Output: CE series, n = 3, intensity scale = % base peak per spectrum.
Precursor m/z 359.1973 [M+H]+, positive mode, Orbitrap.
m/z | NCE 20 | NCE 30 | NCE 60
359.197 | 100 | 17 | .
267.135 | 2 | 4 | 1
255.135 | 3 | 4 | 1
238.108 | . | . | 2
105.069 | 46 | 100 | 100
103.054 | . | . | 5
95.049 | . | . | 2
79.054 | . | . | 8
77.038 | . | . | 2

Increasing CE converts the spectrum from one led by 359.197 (C21H23N6+) to one led by 105.069 (C8H9+).
{"formula": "C21H22N6", "smiles": "N(c1ccc(C)cc1)c1nc(NCc2ccc(C)cc2)nc2c1cnn2C"}
